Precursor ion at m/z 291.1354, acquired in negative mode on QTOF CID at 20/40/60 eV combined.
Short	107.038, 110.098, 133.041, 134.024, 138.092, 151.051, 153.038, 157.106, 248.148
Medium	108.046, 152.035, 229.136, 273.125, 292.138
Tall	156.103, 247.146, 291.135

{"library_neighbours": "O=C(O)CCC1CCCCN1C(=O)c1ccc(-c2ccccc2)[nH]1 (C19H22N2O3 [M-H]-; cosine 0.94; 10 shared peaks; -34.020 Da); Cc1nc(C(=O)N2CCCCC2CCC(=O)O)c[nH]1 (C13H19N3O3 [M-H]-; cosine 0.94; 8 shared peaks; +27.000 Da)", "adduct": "[M-H]-", "formula": "C15H20N2O4", "neutral_losses": "H2O (water) to 273.125, CO2 (carbon dioxide) to 247.146", "smiles": "Cc1ccc(C(=O)N2CCCCC2CCC(=O)O)c(=O)[nH]1"}
